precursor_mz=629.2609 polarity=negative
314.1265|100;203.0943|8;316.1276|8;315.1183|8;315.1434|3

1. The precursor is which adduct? [2M-H]-
2. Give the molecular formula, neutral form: C15H17N5O3
3. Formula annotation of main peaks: 314.1265 C15H16N5O3-, 203.0943 C10H11N4O-
4. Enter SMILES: CCCN(C(=O)c1ccc2[nH]nnc2c1)C1CC(=O)N(C)C1=O
5. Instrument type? Bruker timsTOF Pro 2
6. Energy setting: 40 eV
7. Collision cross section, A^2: 287.8
